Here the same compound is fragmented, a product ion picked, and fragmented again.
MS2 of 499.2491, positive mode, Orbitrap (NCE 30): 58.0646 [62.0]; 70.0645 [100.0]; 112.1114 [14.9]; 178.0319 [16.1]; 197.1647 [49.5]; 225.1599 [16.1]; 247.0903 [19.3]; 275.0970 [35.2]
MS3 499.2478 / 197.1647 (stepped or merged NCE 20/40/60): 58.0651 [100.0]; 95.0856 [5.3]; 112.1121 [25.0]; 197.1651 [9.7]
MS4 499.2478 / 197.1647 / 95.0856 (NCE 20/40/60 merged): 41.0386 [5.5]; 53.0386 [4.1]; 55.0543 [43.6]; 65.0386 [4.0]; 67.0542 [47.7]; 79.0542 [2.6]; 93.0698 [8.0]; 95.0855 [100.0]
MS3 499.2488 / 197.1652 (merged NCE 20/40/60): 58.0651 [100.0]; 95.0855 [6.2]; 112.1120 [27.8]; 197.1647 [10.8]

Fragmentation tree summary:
C25H35N6O3S+, minus C14H14N4O2S gives C11H21N2O+, minus C4H10N2O gives C7H11+
ADDUCT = [M+H]+
FORMULA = C25H34N6O3S
CLASS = Organic acids and derivatives > Carboxylic acids and derivatives > Amino acids, peptides, and analogues
SMILES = CNC(C)C(=O)NC(C(=O)N1CCCC1C(=O)Nc1snnc1-c1ccccc1)C1CCCCC1
